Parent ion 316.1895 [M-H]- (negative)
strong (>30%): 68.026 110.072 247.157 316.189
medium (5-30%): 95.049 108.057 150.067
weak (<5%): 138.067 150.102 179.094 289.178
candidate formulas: C15H23N7O (+1.2 ppm), C13H28N5O2P (-4.1 ppm), C14H27N3O5 (+5.4 ppm); 16 CHNOPSFCl formulas within 10 ppm
formula: C15H23N7O
fragments: 247.157 C13H19N4O-; 150.067 C7H8N3O-; 110.072 C5H8N3-; 95.049 C6H7O-; 68.026 C2H2N3-
smiles: Cc1cc(NC(=O)CN2CCCC(Cn3cncn3)C2)n(C)n1
instrument: Bruker timsTOF Pro 2
collision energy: 40 eV
ccs: 182.3
